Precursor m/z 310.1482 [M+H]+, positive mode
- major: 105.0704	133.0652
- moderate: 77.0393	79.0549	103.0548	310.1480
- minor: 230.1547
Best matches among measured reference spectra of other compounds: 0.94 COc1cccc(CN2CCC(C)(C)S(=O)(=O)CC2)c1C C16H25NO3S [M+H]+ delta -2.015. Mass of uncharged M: 309.1399. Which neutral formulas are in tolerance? C14H17F2N5O (+2.6 ppm), C13H22ClF2N3O (-3.3 ppm), C16H23NO3S (+3.4 ppm); 24 CHNOPSFCl formulas within 10 ppm. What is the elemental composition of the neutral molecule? C16H23NO3S. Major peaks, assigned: 133.0652 C9H9O+; 105.0704 C8H9+; 103.0548 C8H7+; 79.0549 C6H7+; 77.0393 C6H5+. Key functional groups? amide, sulfone, benzene ring, piperidine. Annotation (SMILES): Cc1cccc(C(=O)N2CCCC(CS(C)(=O)=O)C2)c1C. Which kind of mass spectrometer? Bruker timsTOF Pro 2. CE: 20/40/60 eV combined. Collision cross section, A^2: 168.9.
